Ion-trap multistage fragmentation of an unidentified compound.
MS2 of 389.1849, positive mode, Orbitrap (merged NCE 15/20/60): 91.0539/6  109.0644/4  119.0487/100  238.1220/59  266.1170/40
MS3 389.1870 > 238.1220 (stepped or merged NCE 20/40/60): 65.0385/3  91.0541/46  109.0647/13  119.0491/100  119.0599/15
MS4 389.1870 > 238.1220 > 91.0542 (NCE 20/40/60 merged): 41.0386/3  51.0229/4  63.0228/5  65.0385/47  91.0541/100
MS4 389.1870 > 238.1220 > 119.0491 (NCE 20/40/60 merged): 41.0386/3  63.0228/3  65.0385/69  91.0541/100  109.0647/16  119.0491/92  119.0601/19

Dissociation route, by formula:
C24H25N2O3+ -(C8H9NO2)-> C16H16NO+ -(C9H9NO)-> C7H7+
C24H25N2O3+ -(C8H9NO2)-> C16H16NO+ -(C8H9N)-> C8H7O+
adduct	[M+H]+
formula	C24H24N2O3
smiles	COc1ccc(NC(=O)C(Cc2ccccc2)NC(=O)c2ccc(C)cc2)cc1
